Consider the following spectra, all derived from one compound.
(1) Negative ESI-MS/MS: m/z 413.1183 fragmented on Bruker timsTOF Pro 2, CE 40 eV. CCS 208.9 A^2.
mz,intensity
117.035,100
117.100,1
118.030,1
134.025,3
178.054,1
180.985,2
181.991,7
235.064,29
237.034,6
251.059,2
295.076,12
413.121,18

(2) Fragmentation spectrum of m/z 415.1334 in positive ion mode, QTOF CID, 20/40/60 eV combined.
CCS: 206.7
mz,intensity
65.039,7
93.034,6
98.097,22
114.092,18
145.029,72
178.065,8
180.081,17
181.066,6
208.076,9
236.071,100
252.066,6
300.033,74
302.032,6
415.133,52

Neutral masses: 414.1256 from 413.1183 as [M-H]-, 414.1261 from 415.1334 as [M+H]+.
Which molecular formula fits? C21H22N2O5S. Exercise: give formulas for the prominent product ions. from the [M-H]- precursor, 295.076 C13H15N2O4S-; 237.034 C10H9N2O3S-; 181.991 C7H4NO3S-; 117.035 C8H5O-. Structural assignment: CC1CN(S(=O)(=O)c2ccc(NC(=O)c3cc4ccccc4o3)cc2)CC(C)O1. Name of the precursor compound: N-{4-[(2,6-dimethylmorpholin-4-yl)sulfonyl]phenyl}-1-benzofuran-2-carboxamide.
